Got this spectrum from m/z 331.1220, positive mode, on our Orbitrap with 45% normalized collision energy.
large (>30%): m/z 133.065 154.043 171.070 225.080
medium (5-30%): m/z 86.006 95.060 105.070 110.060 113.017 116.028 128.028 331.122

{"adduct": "[M+H]+", "neutral_mass": "330.1150", "formula": "C16H18N4O2S", "groups": "amide; benzene ring", "smiles": "Cc1nnc(N2CC(NC(=O)C3CCc4ccccc4O3)C2)s1"}
